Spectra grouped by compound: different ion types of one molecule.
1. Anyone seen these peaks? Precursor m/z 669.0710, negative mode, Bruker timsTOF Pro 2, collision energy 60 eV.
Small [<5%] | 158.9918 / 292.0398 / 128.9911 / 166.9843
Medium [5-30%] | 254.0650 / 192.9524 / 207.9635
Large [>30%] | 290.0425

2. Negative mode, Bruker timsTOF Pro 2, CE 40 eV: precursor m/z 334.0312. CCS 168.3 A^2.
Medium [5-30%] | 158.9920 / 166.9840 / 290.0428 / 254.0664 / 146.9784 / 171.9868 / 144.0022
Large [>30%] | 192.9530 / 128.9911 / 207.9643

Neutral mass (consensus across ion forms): 335.0391 from 669.0710 as [2M-H]-; 335.0385 from 334.0312 as [M-H]-
{"formula": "C13H15ClFNO4S", "fragments": "from the [2M-H]- precursor, 290.0425 C12H14ClFNO2S-, 207.9635 C6H4ClFNO2S-, 158.9918 C6H4FO2S-", "smiles": "CCC1C(C(=O)O)CCN1S(=O)(=O)c1ccc(F)cc1Cl"}
